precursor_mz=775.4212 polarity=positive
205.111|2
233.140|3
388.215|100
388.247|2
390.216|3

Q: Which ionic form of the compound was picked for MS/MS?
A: [2M+H]+
Q: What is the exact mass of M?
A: 387.2071
Q: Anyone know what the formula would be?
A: C20H26FN5O2
Q: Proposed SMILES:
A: CNC(=O)c1nc(C)c(C)c(N2CCC(NCc3cc(F)cc(OC)c3)C2)n1
Q: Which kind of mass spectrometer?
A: Bruker timsTOF Pro 2
Q: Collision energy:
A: 20/40/60 eV combined
Q: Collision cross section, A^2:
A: 269.2
